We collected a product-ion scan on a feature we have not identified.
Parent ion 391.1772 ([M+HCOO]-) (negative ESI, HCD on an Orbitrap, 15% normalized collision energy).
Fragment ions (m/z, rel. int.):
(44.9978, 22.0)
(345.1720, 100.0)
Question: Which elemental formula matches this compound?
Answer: C21H22N4O
Question: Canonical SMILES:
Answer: CC(C)n1cnc2cc(CNC(=O)Cc3c[nH]c4ccccc34)ccc21
Question: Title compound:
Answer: 2-(1H-INDOL-3-YL)-N-{[1-(PROPAN-2-YL)-1H-1,3-BENZODIAZOL-5-YL]METHYL}ACETAMIDE
